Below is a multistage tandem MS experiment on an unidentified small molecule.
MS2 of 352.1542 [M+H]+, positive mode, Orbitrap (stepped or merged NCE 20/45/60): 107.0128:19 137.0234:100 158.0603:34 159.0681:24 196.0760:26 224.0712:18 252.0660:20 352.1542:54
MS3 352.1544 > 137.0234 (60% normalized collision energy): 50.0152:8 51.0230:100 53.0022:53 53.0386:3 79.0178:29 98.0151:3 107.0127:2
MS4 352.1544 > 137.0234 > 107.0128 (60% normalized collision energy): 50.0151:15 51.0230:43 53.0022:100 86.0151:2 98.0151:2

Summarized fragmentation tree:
C21H22NO4+ -(C14H17NO)-> C7H5O3+ -(CH2O)-> C6H3O2+
Formula: C21H21NO4
Smiles: CCCCCN1C(=O)C2(COc3cc4c(cc32)OCO4)c2ccccc21
